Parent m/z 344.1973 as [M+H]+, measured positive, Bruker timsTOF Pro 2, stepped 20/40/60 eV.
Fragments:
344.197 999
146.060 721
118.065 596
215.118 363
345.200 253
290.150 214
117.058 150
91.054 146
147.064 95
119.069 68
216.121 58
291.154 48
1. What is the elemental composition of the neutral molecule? C19H25N3O3
2. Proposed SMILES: O=C(O)CN(CC1CC1)C1CC(NC(=O)C2CC2c2cccnc2)C1
